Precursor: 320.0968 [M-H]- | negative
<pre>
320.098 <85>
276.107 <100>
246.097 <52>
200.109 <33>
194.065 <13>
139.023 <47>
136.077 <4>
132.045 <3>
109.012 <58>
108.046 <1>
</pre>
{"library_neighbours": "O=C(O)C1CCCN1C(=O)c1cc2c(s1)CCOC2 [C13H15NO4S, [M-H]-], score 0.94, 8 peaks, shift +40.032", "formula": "C16H19NO4S", "precursor_ion": "C16H18NO4S-", "smiles": "O=C(O)C1C2CCCC2CN1C(=O)c1cc2c(s1)CCOC2", "name": "2-{4H,6H,7H-thieno[3,2-c]pyran-2-carbonyl}-octahydrocyclopenta[c]pyrrole-1-carboxylic acid", "instrument": "Bruker timsTOF Pro 2", "collision_energy": "stepped 20/40/60 eV", "ccs": "180.6"}
